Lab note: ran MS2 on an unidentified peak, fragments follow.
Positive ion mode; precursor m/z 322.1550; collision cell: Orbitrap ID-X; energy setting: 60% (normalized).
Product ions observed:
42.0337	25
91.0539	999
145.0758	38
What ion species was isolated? [M+H]+. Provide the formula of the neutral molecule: C19H19N3O2. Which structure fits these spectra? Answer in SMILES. O=C(COCc1ccccc1)N1CC(n2cnc3ccccc32)C1.
